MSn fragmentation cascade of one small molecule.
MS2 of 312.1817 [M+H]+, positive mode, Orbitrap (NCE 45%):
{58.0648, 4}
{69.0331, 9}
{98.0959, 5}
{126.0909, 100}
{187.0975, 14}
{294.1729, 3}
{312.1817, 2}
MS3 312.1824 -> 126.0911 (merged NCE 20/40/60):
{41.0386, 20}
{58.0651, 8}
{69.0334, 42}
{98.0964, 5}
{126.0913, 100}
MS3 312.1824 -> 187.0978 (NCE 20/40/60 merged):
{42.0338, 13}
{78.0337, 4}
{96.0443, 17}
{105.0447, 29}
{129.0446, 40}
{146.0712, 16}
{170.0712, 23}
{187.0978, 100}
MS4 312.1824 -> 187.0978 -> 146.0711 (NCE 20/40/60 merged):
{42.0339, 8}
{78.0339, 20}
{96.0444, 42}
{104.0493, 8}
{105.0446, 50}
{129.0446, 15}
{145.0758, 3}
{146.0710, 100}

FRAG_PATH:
C17H22N5O+ -(C10H10N4)-> C7H12NO+
C17H22N5O+ -(C7H11NO)-> C10H11N4+ -(C2H3N)-> C8H8N3+
FORMULA: C17H21N5O
SMILES: c1ccnc(-c2cc(NC(C)CN3CCCC3=O)nc(C)n2)c1
